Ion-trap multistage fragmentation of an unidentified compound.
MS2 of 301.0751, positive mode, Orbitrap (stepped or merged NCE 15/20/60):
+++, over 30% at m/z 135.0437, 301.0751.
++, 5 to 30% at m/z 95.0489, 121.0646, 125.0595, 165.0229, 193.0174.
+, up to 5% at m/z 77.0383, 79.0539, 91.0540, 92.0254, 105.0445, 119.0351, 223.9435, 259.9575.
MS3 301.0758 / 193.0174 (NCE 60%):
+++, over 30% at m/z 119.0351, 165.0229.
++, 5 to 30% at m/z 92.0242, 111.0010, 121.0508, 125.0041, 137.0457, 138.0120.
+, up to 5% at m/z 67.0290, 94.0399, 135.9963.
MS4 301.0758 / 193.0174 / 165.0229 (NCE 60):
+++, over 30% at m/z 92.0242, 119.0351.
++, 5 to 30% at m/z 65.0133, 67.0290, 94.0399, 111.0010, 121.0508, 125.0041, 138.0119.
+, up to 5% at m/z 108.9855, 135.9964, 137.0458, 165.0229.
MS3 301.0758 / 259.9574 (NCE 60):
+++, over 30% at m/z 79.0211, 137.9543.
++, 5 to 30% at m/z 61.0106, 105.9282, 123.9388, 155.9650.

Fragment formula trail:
C14H13N4O2S+, minus C7H8O gives C7H5N4OS+, minus CO gives C6H5N4S+
1. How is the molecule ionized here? [M+H]+
2. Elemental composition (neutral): C14H12N4O2S
3. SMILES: O(C)c1ccc(C(=O)CSc2ncnc3nc[nH]c23)cc1
